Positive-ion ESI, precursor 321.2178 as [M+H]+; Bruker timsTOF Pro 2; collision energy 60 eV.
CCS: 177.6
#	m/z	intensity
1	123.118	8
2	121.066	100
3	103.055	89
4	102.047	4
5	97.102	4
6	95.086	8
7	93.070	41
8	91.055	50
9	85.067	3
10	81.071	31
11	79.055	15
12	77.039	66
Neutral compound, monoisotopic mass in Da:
320.2100
Loss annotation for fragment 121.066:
C10H20N2O2
Any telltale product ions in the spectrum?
91.055 = benzyl/tropylium, 77.039 = phenyl
Deduce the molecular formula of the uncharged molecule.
C18H28N2O3
Degrees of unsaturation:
6
What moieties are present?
phenol, urea, benzene ring
Record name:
3-{[(2S,3R)-2-tert-butyloxolan-3-yl]methyl}-1-[(1S)-1-(3-hydroxyphenyl)ethyl]urea
Structure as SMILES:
CC(NC(=O)NCC1CCOC1C(C)(C)C)c1cccc(O)c1
